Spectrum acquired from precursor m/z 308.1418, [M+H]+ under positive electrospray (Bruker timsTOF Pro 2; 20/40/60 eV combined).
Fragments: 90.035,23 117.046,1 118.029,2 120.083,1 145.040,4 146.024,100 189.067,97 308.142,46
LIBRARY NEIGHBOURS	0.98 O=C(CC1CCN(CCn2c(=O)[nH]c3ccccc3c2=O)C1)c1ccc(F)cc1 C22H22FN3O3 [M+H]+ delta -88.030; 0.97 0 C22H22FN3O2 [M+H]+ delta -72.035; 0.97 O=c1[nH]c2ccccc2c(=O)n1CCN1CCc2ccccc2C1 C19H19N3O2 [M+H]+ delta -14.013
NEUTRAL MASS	307.1332
FORMULA	C15H18FN3O3
FRAGMENTS	90.035 C3H5FNO+
SMILES	O=c1c2ccccc2nc(N2CCC(F)(CO)C2)n1CCO
